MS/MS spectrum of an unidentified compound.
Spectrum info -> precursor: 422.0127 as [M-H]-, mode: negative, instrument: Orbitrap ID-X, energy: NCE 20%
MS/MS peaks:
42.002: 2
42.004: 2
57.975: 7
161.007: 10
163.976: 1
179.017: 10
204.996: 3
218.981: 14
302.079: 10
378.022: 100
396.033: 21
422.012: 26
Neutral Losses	CO2 (carbon dioxide) to 378.022
Formula	C19H12F3NO3S2
Smiles	O=C(O)c1ccc(C=C2SC(=S)N(Cc3cccc(C(F)(F)F)c3)C2=O)cc1
Name	CY-09
